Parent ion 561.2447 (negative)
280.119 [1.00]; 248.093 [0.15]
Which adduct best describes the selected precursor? [2M-H]-. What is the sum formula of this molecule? C14H19NO5. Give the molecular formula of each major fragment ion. 280.119 C14H18NO5-; 248.093 C13H14NO4-. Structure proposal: CCc1ccc(C(COC)NC(=O)C2CC2C(=O)O)o1. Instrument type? Bruker timsTOF Pro 2. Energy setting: 20 eV. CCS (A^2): 235.3.
